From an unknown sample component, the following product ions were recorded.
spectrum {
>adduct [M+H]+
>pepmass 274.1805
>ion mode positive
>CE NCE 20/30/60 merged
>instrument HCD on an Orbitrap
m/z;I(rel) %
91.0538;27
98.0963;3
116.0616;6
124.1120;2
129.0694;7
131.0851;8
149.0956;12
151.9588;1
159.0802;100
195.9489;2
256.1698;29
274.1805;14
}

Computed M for [M+H]+: 274.1805 - 1.0073 = 273.1732
Entry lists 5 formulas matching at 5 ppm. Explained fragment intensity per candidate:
C17H23NO2 +1.3 ppm, 98%
C7H21F2N7O2 +2.7 ppm, 60%
C12H24ClN5 +4.4 ppm, 59%
Top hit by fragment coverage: C17H23NO2 [+1.3 ppm, RDBE 7]
The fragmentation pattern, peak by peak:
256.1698 C17H22NO+, loss of water (H2O)
159.0802 C11H11O+, loss of C6H13NO
131.0851 C10H11+, loss of C7H13NO2
129.0694 C10H9+, loss of C7H15NO2
116.0616 C9H8+, loss of C8H16NO2
91.0538 C7H7+, loss of C10H17NO2; benzyl/tropylium
Substructures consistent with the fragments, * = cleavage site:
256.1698 *C1(C)CCCN(C(=O)c2ccc3c(c2)CCCC3)C1
159.0802 *C(=O)c1ccc2c(c1)CCCC2
131.0851 *c1ccc2c(c1)CCCC2
129.0694 *c1ccc2c(c1)CCCC2
So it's C1N(C(=O)c2ccc3c(c2)CCCC3)CCCC1(C)O, which fits C17H23NO2.
